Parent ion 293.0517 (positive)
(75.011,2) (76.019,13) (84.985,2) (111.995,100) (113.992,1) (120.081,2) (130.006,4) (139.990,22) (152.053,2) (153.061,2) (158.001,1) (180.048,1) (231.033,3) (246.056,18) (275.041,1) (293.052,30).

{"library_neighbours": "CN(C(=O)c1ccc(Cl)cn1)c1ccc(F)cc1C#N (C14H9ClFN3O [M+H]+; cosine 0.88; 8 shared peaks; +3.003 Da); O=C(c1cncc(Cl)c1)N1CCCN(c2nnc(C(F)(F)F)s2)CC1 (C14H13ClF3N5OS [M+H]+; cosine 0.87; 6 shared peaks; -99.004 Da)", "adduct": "[M+H]+", "neutral_mass": "292.0437", "formula": "C14H13ClN2OS", "smiles": "C(=O)(c1cc(Cl)ccn1)N(C)c1cccc(SC)c1", "instrument": "Bruker timsTOF Pro 2", "collision_energy": "stepped 20/40/60 eV", "ccs": "163.5"}
